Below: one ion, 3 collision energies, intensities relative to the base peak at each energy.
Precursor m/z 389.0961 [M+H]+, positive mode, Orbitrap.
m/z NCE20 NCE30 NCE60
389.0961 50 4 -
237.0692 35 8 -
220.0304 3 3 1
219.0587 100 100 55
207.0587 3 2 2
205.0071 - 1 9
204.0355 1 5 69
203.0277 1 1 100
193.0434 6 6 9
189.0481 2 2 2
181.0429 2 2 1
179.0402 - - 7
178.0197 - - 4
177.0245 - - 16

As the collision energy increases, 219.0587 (C11H11N2OS+) gives way to 203.0277 (C10H7N2OS+) as the dominant ion.
{"formula": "C19H17FN2O4S", "smiles": "COc1cccc2sc(N3CC(OC(=O)COc4ccc(F)cc4)C3)nc12"}
